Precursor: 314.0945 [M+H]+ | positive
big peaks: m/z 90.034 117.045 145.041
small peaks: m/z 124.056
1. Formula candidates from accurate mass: C16H12FN3O3 (+3.0 ppm), C14H14F3N3S (+3.7 ppm), C14H9F2N7 (-4.9 ppm), C12H18ClF2NO4 (-6.4 ppm); 55 CHNOPSFCl formulas within 10 ppm
2. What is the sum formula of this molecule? C16H12FN3O3
3. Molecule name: 2-(2-fluorophenyl)-2-[(1H-indazol-7-yl)formamido]acetic acid
4. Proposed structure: O=C(NC(C(=O)O)c1ccccc1F)c1cccc2cn[nH]c12
5. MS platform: Bruker timsTOF Pro 2
6. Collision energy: 60 eV
7. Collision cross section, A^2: 168.1
